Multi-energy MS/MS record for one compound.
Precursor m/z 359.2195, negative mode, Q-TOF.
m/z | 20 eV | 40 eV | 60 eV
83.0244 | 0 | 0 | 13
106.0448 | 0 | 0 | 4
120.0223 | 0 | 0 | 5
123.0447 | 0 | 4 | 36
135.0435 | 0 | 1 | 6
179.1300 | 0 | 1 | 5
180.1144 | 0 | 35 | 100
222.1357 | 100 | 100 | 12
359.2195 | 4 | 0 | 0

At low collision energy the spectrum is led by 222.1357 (C10H16N5O-); at high energy, 180.1144 (C9H14N3O-) takes over.
Adduct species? [M-H]-. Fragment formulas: 222.1357 C10H16N5O-; 180.1144 C9H14N3O-; 83.0244 C3H3N2O-. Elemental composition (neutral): C18H28N6O2. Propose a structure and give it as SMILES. CN(Cc1cc(=O)[nH]c(N)n1)C1CCN(C(=O)NC(C2CC2)C2CC2)C1.
